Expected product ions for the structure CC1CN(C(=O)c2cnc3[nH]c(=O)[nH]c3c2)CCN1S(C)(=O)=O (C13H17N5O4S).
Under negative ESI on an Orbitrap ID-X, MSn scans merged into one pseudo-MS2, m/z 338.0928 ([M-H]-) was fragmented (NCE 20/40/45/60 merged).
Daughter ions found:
[134.0360  15% (C6H4N3O-), 147.0438  33%, 189.0415  10% (C8H5N4O2-), 201.0417  54% (C9H5N4O2-), 202.0494  23% (C9H6N4O2-), 258.0992  100% (C12H12N5O2-), 260.1150  13% (C12H14N5O2-), 338.0926  92% (C13H16N5O4S-)]
